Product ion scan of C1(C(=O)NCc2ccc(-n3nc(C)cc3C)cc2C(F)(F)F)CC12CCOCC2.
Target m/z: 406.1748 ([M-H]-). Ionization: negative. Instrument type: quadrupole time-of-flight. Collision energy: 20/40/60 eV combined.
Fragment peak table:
strong (>30%): 406.1756 [C21H23F3N3O2-] 239.0808 [C12H10F3N2-] 228.0952
medium (5-30%): 366.1628 [C21H21FN3O2-] 316.1454 346.1559 [C21H20N3O2-] 288.1506 [C19H18N3-]
weak (<5%): 199.0663 [C12H8FN2-] 236.0814 68.9963 [CF3-] 318.1612 [C20H20N3O-]
CCS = 204.3
